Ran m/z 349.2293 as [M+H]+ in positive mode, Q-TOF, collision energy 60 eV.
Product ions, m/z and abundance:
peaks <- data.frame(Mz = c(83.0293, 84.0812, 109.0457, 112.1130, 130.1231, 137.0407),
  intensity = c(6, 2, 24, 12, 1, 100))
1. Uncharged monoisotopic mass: 348.2213
2. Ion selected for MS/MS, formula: C20H30FN2O2+
3. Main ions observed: 137.0407 C8H6FO+; 112.1130 C7H14N+; 109.0457 C7H6F+
4. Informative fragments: 109.0457 = fluorobenzyl, 84.0812 = tetrahydropyridinium (piperidine type)
5. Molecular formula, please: C20H29FN2O2
6. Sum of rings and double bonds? 7
7. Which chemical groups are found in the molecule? amide; tertiary amine; benzene ring; piperidine; aryl fluoride
8. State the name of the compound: 1-(2-fluoro-4-methylbenzoyl)-4-[2-(piperidin-1-yl)ethoxy]piperidine
9. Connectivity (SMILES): Cc1ccc(C(=O)N2CCC(OCCN3CCCCC3)CC2)c(F)c1
